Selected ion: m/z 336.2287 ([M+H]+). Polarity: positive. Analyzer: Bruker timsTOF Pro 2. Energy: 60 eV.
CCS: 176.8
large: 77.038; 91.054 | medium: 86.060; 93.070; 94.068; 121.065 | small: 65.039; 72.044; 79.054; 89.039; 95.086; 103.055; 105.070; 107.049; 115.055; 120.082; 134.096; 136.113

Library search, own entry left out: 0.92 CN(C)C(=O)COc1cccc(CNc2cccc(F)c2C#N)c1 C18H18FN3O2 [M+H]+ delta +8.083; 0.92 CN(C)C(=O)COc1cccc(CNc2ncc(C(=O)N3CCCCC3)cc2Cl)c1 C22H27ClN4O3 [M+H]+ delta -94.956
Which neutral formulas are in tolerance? C18H29N3O3 (+1.6 ppm), C15H30FN3O4 (-1.8 ppm), C17H34ClNO3 (-3.9 ppm), C12H30N7O2P (+4.7 ppm), C13H27F2N7O (-9.2 ppm); 16 CHNOPSFCl formulas within 10 ppm
Neutral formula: C18H29N3O3
Fragment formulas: 121.065 C8H9O+, 93.070 C7H9+, 91.054 C7H7+, 86.060 C4H8NO+, 77.038 C6H5+
Which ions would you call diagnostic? 91.054 = benzyl/tropylium; 77.038 = phenyl
Functional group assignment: amide, urea, benzene ring
Predicted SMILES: C(C)(C)C(CC)NC(=O)NCc1cccc(OCC(=O)N(C)C)c1
Known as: N,N-dimethyl-2-[3-({[(2-methylpentan-3-yl)carbamoyl]amino}methyl)phenoxy]acetamide
